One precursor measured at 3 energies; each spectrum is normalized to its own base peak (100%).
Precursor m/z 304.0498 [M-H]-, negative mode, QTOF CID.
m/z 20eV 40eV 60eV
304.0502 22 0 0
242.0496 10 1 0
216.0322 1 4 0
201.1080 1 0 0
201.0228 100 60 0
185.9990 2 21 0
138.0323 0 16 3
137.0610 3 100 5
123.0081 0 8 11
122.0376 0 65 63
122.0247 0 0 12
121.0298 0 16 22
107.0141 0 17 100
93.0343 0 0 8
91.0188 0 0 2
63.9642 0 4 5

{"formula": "C11H15NO7S", "smiles": "COc1ccc(S(=O)(=O)NC(CO)C(=O)O)cc1OC", "name": "2-(3,4-dimethoxybenzenesulfonamido)-3-hydroxypropanoic acid"}
